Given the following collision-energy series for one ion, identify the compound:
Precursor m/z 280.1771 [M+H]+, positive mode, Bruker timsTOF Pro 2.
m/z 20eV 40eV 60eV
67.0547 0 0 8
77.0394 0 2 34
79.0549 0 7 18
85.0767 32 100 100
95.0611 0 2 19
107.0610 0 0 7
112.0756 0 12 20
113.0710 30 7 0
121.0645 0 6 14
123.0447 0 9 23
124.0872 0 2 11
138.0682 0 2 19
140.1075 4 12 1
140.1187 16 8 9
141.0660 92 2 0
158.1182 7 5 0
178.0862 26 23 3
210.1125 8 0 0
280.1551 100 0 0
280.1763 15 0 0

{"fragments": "141.0660 C6H9N2O2+, 140.1187 C7H14N3+, 138.0682 C6H8N3O+, 124.0872 C6H10N3+, 113.0710 C5H9N2O+, 95.0611 C5H7N2+, 85.0767 C4H9N2+", "formula": "C13H21N5O2", "smiles": "CCn1nc(C)c(NC(=O)CN2CCNCC2=O)c1C"}
